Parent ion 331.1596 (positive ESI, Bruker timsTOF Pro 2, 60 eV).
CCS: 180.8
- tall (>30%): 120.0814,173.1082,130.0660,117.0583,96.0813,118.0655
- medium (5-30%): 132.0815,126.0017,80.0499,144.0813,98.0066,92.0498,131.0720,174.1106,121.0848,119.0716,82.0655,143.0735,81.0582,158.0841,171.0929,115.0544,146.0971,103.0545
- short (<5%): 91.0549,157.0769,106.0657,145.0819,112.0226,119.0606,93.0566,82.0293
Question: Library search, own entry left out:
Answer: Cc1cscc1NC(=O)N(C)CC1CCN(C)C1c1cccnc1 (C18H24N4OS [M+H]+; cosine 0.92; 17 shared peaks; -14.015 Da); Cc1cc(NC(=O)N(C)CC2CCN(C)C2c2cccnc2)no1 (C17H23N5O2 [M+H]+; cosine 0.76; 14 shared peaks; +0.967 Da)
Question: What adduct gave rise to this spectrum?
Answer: [M+H]+
Question: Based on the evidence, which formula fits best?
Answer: C17H22N4OS
Question: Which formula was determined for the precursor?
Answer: C17H23N4OS+
Question: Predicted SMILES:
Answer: CN(CC1CCN(C)C1c1cccnc1)C(=O)Nc1ccsc1
